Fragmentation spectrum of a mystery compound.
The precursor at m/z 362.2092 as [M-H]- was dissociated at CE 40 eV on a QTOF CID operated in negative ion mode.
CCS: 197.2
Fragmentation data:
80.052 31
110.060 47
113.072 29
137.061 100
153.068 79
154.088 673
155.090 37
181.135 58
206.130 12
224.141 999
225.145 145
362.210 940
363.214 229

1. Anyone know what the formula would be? C19H29N3O4
2. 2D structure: O=C(NC1C2CCC(C2)C1C(=O)O)C1CCN(C(=O)N2CCCC2)CC1
